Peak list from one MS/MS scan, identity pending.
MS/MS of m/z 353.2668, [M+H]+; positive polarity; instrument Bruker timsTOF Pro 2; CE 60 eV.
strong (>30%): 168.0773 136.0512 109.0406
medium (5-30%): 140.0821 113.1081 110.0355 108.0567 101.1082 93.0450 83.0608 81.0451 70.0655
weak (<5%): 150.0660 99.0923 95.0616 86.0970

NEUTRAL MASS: 352.2587
PRECURSOR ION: C17H33N6O2+
FORMULA: C17H32N6O2
RDBE: 5
SMILES: COCCn1cc(NC(=O)NCC(C(C)C)N2CCN(C)CC2)cn1
NAME: 3-[1-(2-methoxyethyl)-1H-pyrazol-4-yl]-1-[3-methyl-2-(4-methylpiperazin-1-yl)butyl]urea
